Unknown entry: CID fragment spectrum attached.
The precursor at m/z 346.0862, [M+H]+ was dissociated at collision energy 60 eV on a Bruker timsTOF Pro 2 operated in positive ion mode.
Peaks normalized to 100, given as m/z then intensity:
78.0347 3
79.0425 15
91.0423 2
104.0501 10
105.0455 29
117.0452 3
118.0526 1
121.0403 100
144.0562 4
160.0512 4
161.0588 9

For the [M+H]+ case the neutral comes to 346.0862 - 1.0073 = 345.0789 Da.
Of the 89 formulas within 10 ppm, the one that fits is C16H15N3O4S (+1.7 ppm, RDBE 11).
With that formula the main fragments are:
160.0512 C8H6N3O+, loss of C8H10O3S
144.0562 C8H6N3+, loss of C8H10O4S
79.0425 C5H5N+, loss of C11H11N2O4S
78.0347 C5H4N+, loss of C11H12N2O4S
Structural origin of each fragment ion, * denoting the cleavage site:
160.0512 *Nc1cc(-c2cccnc2)on1
79.0425 *c1cccnc1
78.0347 *c1cccnc1
Identified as CCOc1cccc(S(=O)(=O)Nc2cc(-c3cccnc3)on2)c1 (molecular formula C16H15N3O4S).
